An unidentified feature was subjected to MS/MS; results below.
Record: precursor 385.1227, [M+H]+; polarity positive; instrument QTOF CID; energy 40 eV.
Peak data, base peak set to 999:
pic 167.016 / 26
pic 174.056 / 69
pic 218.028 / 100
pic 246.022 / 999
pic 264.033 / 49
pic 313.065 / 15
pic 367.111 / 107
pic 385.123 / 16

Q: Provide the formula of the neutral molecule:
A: C20H20N2O4S
Q: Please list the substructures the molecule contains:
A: amide, alcohol, benzene ring, pyrrolidine, thiazole
Q: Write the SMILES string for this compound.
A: O=C(c1csc(-c2ccc3c(c2)OCCO3)n1)N1CC2CC3CC2C1C3O
